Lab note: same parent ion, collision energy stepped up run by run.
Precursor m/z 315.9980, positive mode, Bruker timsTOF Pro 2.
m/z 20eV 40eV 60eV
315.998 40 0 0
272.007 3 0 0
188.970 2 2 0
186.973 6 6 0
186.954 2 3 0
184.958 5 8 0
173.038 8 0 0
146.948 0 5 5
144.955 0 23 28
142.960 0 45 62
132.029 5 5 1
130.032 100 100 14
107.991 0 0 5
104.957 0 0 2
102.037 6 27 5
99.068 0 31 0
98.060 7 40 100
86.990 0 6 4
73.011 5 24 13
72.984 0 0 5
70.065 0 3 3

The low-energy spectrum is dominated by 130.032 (C5H8NOS+), the high-energy spectrum by 98.060 (C5H8NO+).
1. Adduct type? [M+H]+
2. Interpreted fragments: 130.032 C5H8NOS+; 102.037 C4H8NS+; 99.068 C5H9NO+; 98.060 C5H8NO+; 73.011 C3H5S+
3. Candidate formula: C11H10ClN3O2S2
4. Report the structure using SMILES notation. CN1CCC(Sc2nnc(-c3ccc(Cl)s3)o2)C1=O
